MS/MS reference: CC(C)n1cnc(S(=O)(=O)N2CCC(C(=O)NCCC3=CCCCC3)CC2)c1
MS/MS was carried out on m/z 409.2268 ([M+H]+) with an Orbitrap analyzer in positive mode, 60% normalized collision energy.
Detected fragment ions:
- High [above 30% of base peak]: 67.0541, 191.0484, 202.0644
- Mid [5-30%]: 82.0650, 83.0728, 109.1010, 141.0479, 149.0015, 157.0429, 159.0585, 160.0174, 256.1112
